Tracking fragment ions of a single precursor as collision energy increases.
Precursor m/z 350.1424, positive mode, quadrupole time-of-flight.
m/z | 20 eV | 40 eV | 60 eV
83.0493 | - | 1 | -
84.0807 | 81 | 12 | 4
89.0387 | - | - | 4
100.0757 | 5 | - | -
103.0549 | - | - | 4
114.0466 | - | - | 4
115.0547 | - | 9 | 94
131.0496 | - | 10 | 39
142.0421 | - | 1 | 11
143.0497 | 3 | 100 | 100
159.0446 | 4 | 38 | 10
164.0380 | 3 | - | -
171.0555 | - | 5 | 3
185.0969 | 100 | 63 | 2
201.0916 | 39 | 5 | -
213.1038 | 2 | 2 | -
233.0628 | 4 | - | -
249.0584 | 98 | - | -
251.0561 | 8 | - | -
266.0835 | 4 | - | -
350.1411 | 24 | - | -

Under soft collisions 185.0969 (C13H13O+) leads; under hard collisions 143.0497 (C10H7O+) leads.
{"adduct": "[M+H]+", "fragments": "249.0584 C13H13O3S+, 185.0969 C13H13O+, 143.0497 C10H7O+, 142.0421 C10H6O+, 115.0547 C9H7+, 84.0807 C5H10N+", "formula": "C18H23NO4S", "smiles": "CCCOc1ccc2cc(S(=O)(=O)NCC3CCCO3)ccc2c1"}
